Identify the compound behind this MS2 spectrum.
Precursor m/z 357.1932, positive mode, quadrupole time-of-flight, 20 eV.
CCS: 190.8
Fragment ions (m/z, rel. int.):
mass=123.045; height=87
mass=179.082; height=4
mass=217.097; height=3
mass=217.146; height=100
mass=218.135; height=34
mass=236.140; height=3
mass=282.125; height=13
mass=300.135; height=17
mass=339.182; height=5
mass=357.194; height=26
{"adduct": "[M+H]+", "precursor_ion": "C19H25N4O3+", "formula": "C19H24N4O3", "rdbe": "10", "groups": "amide; lactam; furan; pyrazole", "smiles": "Cc1cc(C(=O)NC2CCC(=O)N(C3CC3)C2c2ccnn2C)c(C)o1", "name": "N-[(2R,3R)-1-cyclopropyl-2-(1-methyl-1H-pyrazol-5-yl)-6-oxopiperidin-3-yl]-2,5-dimethylfuran-3-carboxamide"}
